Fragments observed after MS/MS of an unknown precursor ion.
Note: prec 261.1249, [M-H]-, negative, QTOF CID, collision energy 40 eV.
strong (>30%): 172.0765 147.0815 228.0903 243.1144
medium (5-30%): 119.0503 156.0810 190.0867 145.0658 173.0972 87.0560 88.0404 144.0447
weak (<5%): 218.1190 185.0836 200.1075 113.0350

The [M-H]- assignment implies a neutral mass of 261.1249 + 1.0073 = 262.1322 Da.
Mass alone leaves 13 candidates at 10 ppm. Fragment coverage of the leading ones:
C14H18N2O3 +1.7 ppm, 100%
C9H19ClN6O +4.9 ppm, 86%
C8H19N6O2P +5.6 ppm, 100%
C9H18F4N2O2 +6.6 ppm, 84%
C7H15FN8O2 +7.5 ppm, 89%
Coverage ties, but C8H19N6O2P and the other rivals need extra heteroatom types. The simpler C14H18N2O3 is right (+1.7 ppm; RDBE 7).
Proposed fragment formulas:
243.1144 C14H15N2O2-, loss of water (H2O)
228.0903 C13H12N2O2-, loss of CH5O
190.0867 C11H12NO2-, loss of C3H5NO
172.0765 C11H10NO-, loss of C3H7NO2
156.0810 C11H10N-, loss of C3H7NO3
147.0815 C10H11O-, loss of C4H6N2O2
119.0503 C8H7O-, loss of C6H10N2O2
Possible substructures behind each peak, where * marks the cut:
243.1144 *c1cc2c(cc1C(=O)NC(C)C(N)=O)CCCC2
228.0903 *c1cc2c(cc1C(=O)NC(*)C(N)=O)CCCC2
190.0867 *NC(=O)c1cc2c(cc1O)CCCC2
172.0765 *NC(=O)c1cc2c(cc1*)CCCC2
It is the C14H18N2O3 compound drawn as CC(NC(=O)c1cc2c(cc1O)CCCC2)C(N)=O.
Any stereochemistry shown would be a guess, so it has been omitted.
